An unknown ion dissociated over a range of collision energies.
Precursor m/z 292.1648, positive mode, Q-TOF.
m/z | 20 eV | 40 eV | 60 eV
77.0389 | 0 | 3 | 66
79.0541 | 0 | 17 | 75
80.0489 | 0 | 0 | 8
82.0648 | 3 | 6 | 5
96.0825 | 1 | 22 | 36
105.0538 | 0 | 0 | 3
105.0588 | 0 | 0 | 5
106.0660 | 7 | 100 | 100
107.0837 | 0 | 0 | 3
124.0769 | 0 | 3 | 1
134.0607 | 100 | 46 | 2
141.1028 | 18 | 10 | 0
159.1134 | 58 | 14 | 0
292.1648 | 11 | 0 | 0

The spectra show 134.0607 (C8H8NO+) as the strongest signal at low energy, with 106.0660 (C7H8N+) taking its place at high energy.
Adduct	[M+H]+
Fragments	159.1134 C7H15N2O2+, 141.1028 C7H13N2O+, 134.0607 C8H8NO+, 106.0660 C7H8N+, 96.0825 C6H10N+, 79.0541 C6H7+, 77.0389 C6H5+
Formula	C15H21N3O3
Smiles	NC(=O)CC1(O)CCCN(C(=O)c2cc[nH]c2C2CC2)C1
